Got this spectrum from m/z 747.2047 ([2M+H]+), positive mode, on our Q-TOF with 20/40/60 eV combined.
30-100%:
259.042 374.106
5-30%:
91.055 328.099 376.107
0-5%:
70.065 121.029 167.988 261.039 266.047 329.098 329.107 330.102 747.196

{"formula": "C19H19NO5S", "fragments": "374.106 C19H20NO5S+; 328.099 C18H18NO3S+; 259.042 C14H11O3S+; 91.055 C7H7+; 70.065 C4H8N+", "smiles": "O=C(O)C1CCCN1C(=O)c1ccc(S(=O)(=O)Cc2ccccc2)cc1"}
